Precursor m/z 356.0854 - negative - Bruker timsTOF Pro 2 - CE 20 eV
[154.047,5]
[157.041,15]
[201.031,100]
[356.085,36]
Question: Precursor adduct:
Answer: [M-H]-
Question: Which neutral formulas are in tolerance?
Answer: C18H13F2N3O3 (+0.5 ppm), C19H17FNO3P (-0.9 ppm), C10H20N3O9P (-2.9 ppm); 103 CHNOPSFCl formulas within 10 ppm
Question: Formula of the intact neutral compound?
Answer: C18H13F2N3O3
Question: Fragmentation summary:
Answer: 201.031 C10H5N2O3-, 157.041 C9H5N2O-, 154.047 C8H6F2N-
Question: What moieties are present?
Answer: amide, benzene ring, pyrimidine, aryl fluoride
Question: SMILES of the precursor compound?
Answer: O=C(Cn1c(=O)[nH]c2ccccc2c1=O)N1CCc2c(F)cc(F)cc21
